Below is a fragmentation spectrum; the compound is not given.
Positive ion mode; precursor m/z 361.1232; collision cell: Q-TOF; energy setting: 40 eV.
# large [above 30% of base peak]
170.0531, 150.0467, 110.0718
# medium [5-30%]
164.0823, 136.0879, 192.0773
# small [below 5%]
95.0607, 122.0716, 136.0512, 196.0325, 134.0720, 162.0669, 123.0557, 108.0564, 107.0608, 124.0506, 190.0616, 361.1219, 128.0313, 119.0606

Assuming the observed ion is [M+H]+, M is 361.1232 - 1.0073 = 360.1159 Da.
Mass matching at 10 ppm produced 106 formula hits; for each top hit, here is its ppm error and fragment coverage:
C13H15F3N6O3 +0.4 ppm, 100%
C14H19F2N4O3P -1.0 ppm, 100%
C11H20N8O2S2 +2.4 ppm, 100%
C16H14F2N6O2 +3.6 ppm, 100%
Fragments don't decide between C16H14F2N6O2 and C13H15F3N6O3 here. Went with C16H14F2N6O2 (+3.6 ppm, RDBE 12).
Given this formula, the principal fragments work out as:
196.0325 C8H4F2N3O+, loss of C8H11N3O
170.0531 C7H6F2N3+, loss of C9H9N3O2
164.0823 C8H10N3O+, loss of C8H5F2N3O
150.0467 C7H5FN3+, loss of C9H10FN3O2
122.0716 C6H8N3+, loss of C10H7F2N3O2
95.0607 C5H7N2+, loss of C11H8F2N4O2
Substructures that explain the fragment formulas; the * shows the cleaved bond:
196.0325 *c1nc(-c2ccc(C(F)F)nc2)no1
164.0823 *C1CC(=O)N(c2cnn(C)c2)C1
Result: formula C16H14F2N6O2, SMILES Cn1cc(N2CC(c3nc(-c4ccc(C(F)F)nc4)no3)CC2=O)cn1
